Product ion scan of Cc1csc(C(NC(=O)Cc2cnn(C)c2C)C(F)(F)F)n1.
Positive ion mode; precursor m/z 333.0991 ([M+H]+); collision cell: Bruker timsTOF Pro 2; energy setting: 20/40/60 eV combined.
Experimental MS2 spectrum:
| m/z | rel. int. | ion |
|---|---|---|
| 109.0764 | 100 | C6H9N2+ |
| 137.0715 | 11 | C7H9N2O+ |
| 180.0097 | 7 | C6H5F3NS+ |
| 197.0353 | 9 | C6H8F3N2S+ |
| 313.0928 | 3 | C13H15F2N4OS+ |
| 333.0997 | 15 | C13H16F3N4OS+ |
Ion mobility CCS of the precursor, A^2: 179.8
